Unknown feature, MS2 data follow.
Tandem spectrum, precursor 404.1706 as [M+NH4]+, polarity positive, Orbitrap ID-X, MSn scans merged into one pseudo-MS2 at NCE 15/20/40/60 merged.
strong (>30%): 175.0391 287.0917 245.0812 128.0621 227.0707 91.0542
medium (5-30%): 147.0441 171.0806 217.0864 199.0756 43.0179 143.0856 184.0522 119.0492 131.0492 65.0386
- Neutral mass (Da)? 386.1366
- Annotated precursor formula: C21H26NO7+
- Major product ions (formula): 287.0917 C16H15O5+, 245.0812 C14H13O4+, 227.0707 C14H11O3+, 217.0864 C13H13O3+, 175.0391 C10H7O3+, 171.0806 C12H11O+, 147.0441 C9H7O2+, 91.0542 C7H7+
- Give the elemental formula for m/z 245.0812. C14H13O4+
- Precursor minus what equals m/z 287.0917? C5H11NO2
- Is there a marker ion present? 91.0542 = benzyl/tropylium
- What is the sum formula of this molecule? C21H22O7
- What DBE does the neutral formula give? 11
- Structural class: Pyranocoumarins
- What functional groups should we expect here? ester, benzene ring
- Structure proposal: CC=C(C)C(=O)OC1c2c(ccc3ccc(=O)oc23)OC(C)(C)C1OC(C)=O
- Give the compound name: Pteryxin
